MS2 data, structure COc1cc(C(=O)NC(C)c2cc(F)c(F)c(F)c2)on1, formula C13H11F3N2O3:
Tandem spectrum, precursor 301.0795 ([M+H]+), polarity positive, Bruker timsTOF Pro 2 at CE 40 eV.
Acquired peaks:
> 30 %: 126.020; 139.036; 159.042 | 5–30 %: 109.046; 119.030; 133.027; 143.046; 147.037 | ≤ 5 %: 99.024; 100.040; 157.026
CCS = 166.0
